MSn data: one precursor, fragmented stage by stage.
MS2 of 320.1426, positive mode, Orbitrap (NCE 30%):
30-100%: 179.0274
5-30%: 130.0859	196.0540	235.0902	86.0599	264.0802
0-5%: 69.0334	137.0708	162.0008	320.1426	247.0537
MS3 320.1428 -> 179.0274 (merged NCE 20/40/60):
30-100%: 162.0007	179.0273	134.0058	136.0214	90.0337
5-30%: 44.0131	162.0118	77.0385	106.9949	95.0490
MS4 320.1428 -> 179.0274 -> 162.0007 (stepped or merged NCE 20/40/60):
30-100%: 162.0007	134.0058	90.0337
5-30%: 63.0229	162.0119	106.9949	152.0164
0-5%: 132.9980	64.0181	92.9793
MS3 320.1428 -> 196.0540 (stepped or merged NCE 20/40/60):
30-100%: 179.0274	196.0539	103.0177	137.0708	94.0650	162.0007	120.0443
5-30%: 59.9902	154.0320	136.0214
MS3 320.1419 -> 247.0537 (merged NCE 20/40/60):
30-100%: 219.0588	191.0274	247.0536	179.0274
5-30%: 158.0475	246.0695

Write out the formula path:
C16H22N3O2S+ -(C8H15NO)-> C8H7N2OS+ -(H3N)-> C8H4NOS+
C16H22N3O2S+ -(C8H12O)-> C8H10N3OS+
C16H22N3O2S+ -(C4H11N)-> C12H11N2O2S+
Adduct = [M+H]+
Formula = C16H21N3O2S
Smiles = CC(C)(C)NC(=O)c1ccc(NC(=S)NC(=O)C2CC2)cc1
